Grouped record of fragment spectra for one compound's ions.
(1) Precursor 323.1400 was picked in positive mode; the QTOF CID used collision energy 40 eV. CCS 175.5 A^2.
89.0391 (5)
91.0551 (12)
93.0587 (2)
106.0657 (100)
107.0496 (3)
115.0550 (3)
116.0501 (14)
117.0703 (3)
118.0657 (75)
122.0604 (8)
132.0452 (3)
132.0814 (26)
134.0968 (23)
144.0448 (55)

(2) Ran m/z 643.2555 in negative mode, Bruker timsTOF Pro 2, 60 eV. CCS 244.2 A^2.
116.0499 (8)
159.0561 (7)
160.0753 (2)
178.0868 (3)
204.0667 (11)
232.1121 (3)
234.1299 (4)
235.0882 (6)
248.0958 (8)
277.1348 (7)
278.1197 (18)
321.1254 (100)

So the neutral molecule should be 322.1327 from 323.1400 as [M+H]+; 322.1314 from 643.2555 as [2M-H]-.
1. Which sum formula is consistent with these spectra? C19H18N2O3
2. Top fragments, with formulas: from the [M+H]+ precursor, 144.0448 C9H6NO+, 134.0968 C9H12N+, 132.0814 C9H10N+, 118.0657 C8H8N+, 106.0657 C7H8N+
3. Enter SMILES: CC(Cc1ccc(NC(=O)c2cc3ccccc3[nH]2)cc1)C(=O)O
